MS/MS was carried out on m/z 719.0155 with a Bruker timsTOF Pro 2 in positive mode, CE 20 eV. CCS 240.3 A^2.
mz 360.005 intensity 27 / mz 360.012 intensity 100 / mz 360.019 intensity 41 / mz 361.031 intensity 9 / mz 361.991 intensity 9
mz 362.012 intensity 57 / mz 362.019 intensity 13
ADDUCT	[2M+H]+
FORMULA	C14H14ClNO4S2
RDBE	8
